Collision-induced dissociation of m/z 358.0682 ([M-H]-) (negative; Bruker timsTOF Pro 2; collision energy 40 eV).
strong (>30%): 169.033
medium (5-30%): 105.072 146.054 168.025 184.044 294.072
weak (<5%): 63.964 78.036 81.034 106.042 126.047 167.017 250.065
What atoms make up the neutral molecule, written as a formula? C14H15F2N3O4S. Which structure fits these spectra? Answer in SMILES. OC(=O)c1cc(S(=O)(=O)Nc2ccn(CC(F)F)n2)ccc1CC.
